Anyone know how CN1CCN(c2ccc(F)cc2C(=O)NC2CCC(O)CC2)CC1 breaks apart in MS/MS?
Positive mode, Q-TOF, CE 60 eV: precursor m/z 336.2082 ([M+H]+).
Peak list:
Intense (above 30% of base peak)	86.060 [C4H8NO+] 109.046 [C7H6F+] 135.048 [C8H6FN+] 148.057 [C9H7FN+] 150.072 [C9H9FN+] 162.072 [C10H9FN+] 164.051 [C9H7FNO+] 178.067 [C10H9FNO+] 203.098 [C12H12FN2+]
Moderate (5-30%)	95.030 [C6H4F+] 122.041 [C7H5FN+] 150.036 [C8H5FNO+]
